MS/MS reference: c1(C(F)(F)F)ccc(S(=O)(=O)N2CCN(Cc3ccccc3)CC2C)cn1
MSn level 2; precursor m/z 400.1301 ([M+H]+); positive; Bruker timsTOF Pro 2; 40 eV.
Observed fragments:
strong (>30%): 91.055 [C7H7+]
medium (5-30%): 134.097 [C9H12N+]
